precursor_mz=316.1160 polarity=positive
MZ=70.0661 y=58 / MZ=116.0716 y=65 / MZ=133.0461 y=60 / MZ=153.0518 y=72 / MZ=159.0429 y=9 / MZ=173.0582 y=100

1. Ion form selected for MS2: [M+H]+
2. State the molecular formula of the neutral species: C15H16F3NO3
3. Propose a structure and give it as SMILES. O=C(O)C1CCCN1C(=O)CCc1ccc(C(F)(F)F)cc1
4. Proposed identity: 1-{3-[4-(trifluoromethyl)phenyl]propanoyl}pyrrolidine-2-carboxylic acid
5. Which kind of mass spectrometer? Bruker timsTOF Pro 2
6. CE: 40 eV
7. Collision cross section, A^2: 165.8
